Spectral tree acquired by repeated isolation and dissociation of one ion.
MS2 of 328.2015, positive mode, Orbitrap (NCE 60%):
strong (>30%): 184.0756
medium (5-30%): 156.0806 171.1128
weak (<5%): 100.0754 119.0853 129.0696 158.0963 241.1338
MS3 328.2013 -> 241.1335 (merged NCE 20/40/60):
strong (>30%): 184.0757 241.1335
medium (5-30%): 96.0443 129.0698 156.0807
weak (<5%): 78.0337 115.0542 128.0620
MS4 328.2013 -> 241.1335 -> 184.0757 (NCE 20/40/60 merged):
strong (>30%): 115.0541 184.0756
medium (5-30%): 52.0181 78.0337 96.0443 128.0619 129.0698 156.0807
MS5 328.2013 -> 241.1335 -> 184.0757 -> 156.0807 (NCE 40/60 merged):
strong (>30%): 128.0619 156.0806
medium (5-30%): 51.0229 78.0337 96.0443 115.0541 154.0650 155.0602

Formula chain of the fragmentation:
C19H26N3O2+ -(C4H9NO)-> C15H17N2O+ -(C3H7N)-> C12H10NO+ -(CO)-> C11H10N+
Q: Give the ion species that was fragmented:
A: [M+H]+
Q: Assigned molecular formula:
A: C19H25N3O2
Q: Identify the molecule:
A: 1-METHYL-N-[3-(MORPHOLIN-4-YL)PROPYL]-4-PHENYL-1H-PYRROLE-2-CARBOXAMIDE
Q: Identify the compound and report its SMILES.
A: Cn1cc(-c2ccccc2)cc1C(=O)NCCCN1CCOCC1
